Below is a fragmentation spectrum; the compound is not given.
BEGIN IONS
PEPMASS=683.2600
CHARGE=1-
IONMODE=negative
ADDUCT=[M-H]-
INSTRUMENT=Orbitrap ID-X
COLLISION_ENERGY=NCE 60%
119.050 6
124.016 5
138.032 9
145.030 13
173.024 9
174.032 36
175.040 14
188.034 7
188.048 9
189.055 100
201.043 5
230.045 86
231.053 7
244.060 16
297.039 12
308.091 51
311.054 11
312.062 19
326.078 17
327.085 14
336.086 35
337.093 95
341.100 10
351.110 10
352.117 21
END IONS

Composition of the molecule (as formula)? C38H40N2O10. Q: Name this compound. C38H40N2O10. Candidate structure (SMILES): COc1cc(C2c3c(cc(OC)c(O)c3OC)C=C(C(=O)NCCc3ccc(O)cc3)C2C(=O)NCCc2ccc(O)cc2)cc(OC)c1O.
